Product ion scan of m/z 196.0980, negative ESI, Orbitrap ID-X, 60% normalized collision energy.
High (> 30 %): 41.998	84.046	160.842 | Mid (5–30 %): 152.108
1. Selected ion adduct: [M-H]-
2. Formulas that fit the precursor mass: C10H15NO3 (+0.4 ppm), C8H17F2NS (+1.5 ppm), C5H16ClN5O (+4.8 ppm)
3. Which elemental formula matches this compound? C10H15NO3
4. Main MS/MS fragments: 152.108 C9H14NO-; 84.046 C4H6NO-; 41.998 CNO-
5. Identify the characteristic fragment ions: 41.998 = cyanate
6. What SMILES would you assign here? O=C(O)C1CCCN(C(=O)C2CC2)C1
